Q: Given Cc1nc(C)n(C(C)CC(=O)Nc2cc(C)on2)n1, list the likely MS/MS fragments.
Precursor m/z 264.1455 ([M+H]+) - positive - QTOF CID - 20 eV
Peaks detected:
69.0335[7] [C4H5O+]
98.0717[57] [C4H8N3+]
99.0557[11] [C4H7N2O+]
122.0606[3]
125.0350[8] [C5H5N2O2+]
125.0714[4] [C6H9N2O+]
149.0718[3] [C8H9N2O+]
166.0980[34] [C8H12N3O+]
167.0822[100] [C8H11N2O2+]
264.1459[34] [C12H18N5O2+]
